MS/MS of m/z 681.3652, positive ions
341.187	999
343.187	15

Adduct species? [2M+H]+
Based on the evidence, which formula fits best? C20H24N2O3
State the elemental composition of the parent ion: C40H49N4O6+
MS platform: Bruker timsTOF Pro 2
Energy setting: 20 eV
CCS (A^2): 261.9
